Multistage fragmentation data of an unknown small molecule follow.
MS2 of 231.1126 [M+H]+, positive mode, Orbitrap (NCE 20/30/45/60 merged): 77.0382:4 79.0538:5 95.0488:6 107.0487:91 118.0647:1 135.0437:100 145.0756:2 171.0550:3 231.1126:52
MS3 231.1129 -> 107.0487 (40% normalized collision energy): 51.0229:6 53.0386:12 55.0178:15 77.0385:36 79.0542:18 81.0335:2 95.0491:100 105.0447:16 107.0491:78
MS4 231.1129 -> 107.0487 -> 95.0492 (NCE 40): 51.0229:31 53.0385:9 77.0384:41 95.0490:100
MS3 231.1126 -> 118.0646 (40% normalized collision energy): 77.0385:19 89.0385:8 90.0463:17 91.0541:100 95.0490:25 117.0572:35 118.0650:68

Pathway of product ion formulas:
C13H15N2O2+ -(C6H8N2O)-> C7H7O+ -(C)-> C6H7O+
1. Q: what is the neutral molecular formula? C13H14N2O2
2. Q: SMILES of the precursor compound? C(=O)(O)c1ccc(Cn2nc(C)cc2C)cc1
